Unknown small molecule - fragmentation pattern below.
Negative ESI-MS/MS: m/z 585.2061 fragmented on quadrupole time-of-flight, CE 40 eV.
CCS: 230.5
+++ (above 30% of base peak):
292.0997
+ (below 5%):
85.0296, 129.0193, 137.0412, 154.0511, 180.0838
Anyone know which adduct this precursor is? [2M-H]-
Top-ranked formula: C15H16FNO4
Suggested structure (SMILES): O=C(O)C1CC1C(=O)N1CCOC(c2cccc(F)c2)C1
